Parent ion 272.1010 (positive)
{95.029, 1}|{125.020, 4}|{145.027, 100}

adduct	[M+H]+
candidate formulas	C12H12F3N3O (+1.8 ppm), C9H22ClN3S2 (-2.4 ppm), C11H23Cl2NS (+3.3 ppm), C6H15ClFN7O2 (-8.3 ppm); 23 CHNOPSFCl formulas within 10 ppm
formula	C12H12F3N3O
smiles	CC(C)c1nnc(NCc2cc(F)c(F)cc2F)o1
instrument	Bruker timsTOF Pro 2
collision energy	40 eV
ccs	158.6
